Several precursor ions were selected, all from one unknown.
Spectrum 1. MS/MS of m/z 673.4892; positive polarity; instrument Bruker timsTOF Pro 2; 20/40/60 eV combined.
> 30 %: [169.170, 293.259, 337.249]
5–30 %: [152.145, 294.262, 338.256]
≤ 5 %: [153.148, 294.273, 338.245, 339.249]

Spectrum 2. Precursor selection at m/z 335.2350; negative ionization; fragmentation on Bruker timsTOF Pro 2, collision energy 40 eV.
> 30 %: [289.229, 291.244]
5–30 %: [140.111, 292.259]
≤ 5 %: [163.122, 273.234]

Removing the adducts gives 336.2410 from 673.4892 as [2M+H]+, 336.2423 from 335.2350 as [M-H]-.
Formula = C19H32N2O3
Fragments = from the [2M+H]+ precursor, 337.249 C19H33N2O3+, 293.259 C18H33N2O+, 169.170 C10H21N2+, 152.145 C10H18N+
Smiles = O=C(O)C1(C(=O)NCC2CCN(CC3CC3)CC2)CCCCCC1
Name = 1-({[1-(cyclopropylmethyl)piperidin-4-yl]methyl}carbamoyl)cycloheptane-1-carboxylic acid
